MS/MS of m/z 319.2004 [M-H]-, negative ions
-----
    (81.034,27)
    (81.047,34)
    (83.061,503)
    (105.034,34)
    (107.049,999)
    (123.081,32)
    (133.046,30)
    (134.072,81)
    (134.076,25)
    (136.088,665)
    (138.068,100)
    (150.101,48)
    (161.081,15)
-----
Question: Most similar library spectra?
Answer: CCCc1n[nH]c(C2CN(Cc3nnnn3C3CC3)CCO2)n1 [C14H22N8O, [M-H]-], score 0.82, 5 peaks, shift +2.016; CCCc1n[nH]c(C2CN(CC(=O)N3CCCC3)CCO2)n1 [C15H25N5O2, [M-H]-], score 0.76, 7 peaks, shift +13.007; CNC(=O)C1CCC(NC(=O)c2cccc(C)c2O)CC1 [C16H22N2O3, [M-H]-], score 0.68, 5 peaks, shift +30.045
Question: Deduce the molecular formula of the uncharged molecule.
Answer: C14H24N8O
Question: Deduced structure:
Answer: CCCc1n[nH]c(C2CN(Cc3nnnn3CCC)CCO2)n1
Question: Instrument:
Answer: Bruker timsTOF Pro 2
Question: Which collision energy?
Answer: 60 eV
Question: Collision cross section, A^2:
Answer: 175.7
